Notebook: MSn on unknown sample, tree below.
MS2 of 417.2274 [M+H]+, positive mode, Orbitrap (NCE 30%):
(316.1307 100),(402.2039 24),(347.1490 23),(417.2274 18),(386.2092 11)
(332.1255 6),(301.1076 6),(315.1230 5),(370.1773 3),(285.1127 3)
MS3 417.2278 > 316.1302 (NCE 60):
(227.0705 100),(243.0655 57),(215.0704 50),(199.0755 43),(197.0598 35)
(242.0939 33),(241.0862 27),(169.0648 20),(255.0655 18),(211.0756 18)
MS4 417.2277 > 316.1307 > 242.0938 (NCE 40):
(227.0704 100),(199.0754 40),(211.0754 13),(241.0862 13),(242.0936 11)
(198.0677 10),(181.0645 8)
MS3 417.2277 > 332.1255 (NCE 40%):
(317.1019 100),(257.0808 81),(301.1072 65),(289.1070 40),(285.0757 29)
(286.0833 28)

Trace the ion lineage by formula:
C24H33O6+ -(C6H13O)-> C18H20O5+
C24H33O6+ -(C6H13)-> C18H20O6+
Best-fit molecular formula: C24H32O6. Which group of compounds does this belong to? Hydrolyzable tannins. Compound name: schisandrin A. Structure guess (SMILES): c12c(cc(OC)c(OC)c1OC)CC(C)C(C)Cc1cc(OC)c(OC)c(OC)c1-2.
